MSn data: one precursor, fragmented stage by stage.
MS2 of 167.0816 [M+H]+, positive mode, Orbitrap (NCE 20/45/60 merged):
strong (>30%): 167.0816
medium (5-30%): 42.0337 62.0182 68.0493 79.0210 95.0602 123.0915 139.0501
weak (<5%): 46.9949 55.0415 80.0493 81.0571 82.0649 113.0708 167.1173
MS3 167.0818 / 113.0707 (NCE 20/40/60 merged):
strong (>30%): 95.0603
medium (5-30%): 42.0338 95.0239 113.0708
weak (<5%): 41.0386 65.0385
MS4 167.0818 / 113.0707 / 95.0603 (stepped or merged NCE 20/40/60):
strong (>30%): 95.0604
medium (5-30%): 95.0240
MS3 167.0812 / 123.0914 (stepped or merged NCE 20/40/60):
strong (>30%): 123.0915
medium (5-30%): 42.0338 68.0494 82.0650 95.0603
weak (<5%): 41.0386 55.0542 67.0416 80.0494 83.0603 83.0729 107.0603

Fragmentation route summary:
C8H11N2O2+, minus C3H2O gives C5H9N2O+, minus H2O gives C5H7N2+
C8H11N2O2+, minus CO2 gives C7H11N2+
FORMULA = C8H10N2O2
SMILES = C1CCc2c1nn(C)c2C(=O)O
